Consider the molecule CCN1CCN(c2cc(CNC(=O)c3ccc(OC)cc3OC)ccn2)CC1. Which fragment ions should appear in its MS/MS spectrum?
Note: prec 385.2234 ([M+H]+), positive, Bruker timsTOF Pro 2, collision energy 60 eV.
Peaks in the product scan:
- Medium: 174.1031 [C10H12N3+] / 175.1097 / 122.0366 / 120.0686 [C7H8N2+] / 121.0766 [C7H9N2+]
- Tall: 148.0876 [C8H10N3+] / 165.0554 [C9H9O3+] / 149.0951
